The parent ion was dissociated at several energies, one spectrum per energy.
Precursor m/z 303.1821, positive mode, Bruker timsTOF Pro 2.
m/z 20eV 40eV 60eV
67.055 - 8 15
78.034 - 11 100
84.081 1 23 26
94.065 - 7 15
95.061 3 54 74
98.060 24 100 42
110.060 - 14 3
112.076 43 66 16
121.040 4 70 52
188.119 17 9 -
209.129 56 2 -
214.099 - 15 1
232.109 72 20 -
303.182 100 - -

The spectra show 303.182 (C16H23N4O2+) as the strongest signal at low energy, with 78.034 (C5H4N+) taking its place at high energy.
Adduct: [M+H]+
Fragments: 232.109 C12H14N3O2+; 214.099 C12H12N3O+; 209.129 C11H17N2O2+; 188.119 C11H14N3+; 121.040 C6H5N2O+; 112.076 C6H10NO+; 110.060 C6H8NO+; 98.060 C5H8NO+
Formula: C16H22N4O2
Name: N-(pyridin-2-yl)-1-(pyrrolidine-1-carbonyl)piperidine-4-carboxamide
Smiles: C1CCN(C(=O)N2CCC(C(=O)Nc3ccccn3)CC2)C1
